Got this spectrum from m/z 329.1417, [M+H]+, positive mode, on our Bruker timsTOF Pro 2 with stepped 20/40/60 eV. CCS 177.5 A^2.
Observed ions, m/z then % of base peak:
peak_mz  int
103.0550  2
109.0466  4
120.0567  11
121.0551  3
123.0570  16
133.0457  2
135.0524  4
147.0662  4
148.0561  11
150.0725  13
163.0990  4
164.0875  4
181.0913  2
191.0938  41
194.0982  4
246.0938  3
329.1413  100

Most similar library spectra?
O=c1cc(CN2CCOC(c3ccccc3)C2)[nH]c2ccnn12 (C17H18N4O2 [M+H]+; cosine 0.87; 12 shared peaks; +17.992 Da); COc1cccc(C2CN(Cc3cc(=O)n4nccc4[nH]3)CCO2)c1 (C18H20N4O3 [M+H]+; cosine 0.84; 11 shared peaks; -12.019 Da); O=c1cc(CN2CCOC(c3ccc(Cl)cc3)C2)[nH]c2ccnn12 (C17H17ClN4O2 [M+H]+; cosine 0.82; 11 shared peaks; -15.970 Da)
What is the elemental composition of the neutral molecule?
C17H17FN4O2
Q: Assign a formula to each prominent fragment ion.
194.0982 C11H13FNO+; 164.0875 C10H11FN+; 150.0725 C9H9FN+; 148.0561 C9H7FN+; 109.0466 C7H6F+
Which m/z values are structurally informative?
109.0466 = fluorobenzyl
Which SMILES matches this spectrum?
O=c1cc(CN2CCOC(c3ccccc3F)C2)[nH]c2ccnn12
